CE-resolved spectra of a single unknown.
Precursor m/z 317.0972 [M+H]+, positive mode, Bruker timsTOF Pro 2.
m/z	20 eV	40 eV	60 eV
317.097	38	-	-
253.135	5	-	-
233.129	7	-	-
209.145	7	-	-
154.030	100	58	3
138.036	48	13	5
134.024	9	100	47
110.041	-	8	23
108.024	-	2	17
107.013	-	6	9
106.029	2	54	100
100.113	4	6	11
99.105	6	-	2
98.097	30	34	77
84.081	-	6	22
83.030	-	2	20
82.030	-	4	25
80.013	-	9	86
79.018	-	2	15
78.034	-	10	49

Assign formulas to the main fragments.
154.030 C7H5FNO2+; 138.036 C7H5FNO+; 110.041 C6H5FN+; 108.024 C6H3FN+; 100.113 C6H14N+; 98.097 C6H12N+; 84.081 C5H10N+
Which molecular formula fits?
C13H17FN2O4S
Deduced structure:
CC1CCN(S(=O)(=O)Nc2ccc(F)c(C(=O)O)c2)CC1
